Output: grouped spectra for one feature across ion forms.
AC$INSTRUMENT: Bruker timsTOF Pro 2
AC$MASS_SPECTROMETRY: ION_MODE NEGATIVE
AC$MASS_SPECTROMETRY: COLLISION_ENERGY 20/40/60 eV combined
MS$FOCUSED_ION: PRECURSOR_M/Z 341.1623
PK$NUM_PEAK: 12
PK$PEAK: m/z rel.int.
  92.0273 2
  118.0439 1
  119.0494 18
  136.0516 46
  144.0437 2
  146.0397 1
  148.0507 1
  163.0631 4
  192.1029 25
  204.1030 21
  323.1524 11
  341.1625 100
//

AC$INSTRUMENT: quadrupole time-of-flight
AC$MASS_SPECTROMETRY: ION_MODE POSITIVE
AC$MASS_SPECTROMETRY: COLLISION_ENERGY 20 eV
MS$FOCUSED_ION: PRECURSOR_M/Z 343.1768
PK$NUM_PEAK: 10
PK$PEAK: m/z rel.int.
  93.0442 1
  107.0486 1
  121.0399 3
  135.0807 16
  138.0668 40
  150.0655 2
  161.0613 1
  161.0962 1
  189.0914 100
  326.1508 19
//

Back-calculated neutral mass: 342.1696 from 341.1623 as [M-H]-, 342.1695 from 343.1768 as [M+H]+.
{"formula": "C18H22N4O3", "fragments": "from the [M+H]+ precursor, 326.1508 C18H20N3O3+, 189.0914 C12H13O2+, 138.0668 C6H8N3O+, 135.0807 C9H11O+, 121.0399 C6H5N2O+", "smiles": "CCOc1ccc(CC(CNC(=O)c2cnc(C)cn2)C(N)=O)cc1"}
